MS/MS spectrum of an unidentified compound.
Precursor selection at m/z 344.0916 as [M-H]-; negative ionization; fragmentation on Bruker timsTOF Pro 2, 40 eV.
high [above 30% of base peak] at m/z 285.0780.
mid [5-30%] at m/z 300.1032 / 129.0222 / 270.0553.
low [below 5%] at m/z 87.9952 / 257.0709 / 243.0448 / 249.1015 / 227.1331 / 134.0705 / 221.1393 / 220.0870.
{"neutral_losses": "CO2 (carbon dioxide) to 300.1032, C3H6O2 (C3H6O2 (methyl acetate or propionic acid)) to 270.0553", "formula": "C16H16ClN5O2", "smiles": "OC(=O)c1cc(C=Cc2c(Cl)c(C)nn2C)nc2c1c(C)nn2C"}
